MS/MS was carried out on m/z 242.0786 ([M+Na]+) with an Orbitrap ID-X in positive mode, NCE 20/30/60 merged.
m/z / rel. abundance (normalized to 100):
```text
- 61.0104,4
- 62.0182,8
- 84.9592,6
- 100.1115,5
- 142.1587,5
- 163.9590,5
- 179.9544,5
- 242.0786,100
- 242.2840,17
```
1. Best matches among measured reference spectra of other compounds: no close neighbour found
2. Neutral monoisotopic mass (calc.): 219.0895
3. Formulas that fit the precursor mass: C12H13NO3 (-0.7 ppm), C7H14ClN5O (+3.2 ppm), C6H14N5O2P (+4.0 ppm); 4 CHNOPSFCl formulas within 5 ppm
4. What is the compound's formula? C12H13NO3
